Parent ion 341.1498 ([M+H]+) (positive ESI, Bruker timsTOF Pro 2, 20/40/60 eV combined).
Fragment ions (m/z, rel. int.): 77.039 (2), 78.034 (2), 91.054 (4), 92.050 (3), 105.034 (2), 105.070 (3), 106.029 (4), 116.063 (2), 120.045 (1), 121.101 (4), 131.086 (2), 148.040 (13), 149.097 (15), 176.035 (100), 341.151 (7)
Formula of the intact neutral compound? C19H20N2O4. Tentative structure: C(Cc1cc(C)c(O)c(C)c1)NC(=O)c1ccc2c(c1)OCC(=O)N2.
